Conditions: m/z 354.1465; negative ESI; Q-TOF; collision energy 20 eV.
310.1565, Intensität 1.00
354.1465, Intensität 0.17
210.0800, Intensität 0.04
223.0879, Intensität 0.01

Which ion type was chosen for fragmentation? [M-H]-. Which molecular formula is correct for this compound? C19H21N3O4. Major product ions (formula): 310.1565 C18H20N3O2-; 210.0800 C13H10N2O-. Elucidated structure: O=C(NC(CN1CCOCC1)c1ccccc1)c1ccc(C(=O)O)nc1. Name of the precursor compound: 5-{[2-(morpholin-4-yl)-1-phenylethyl]carbamoyl}pyridine-2-carboxylic acid.
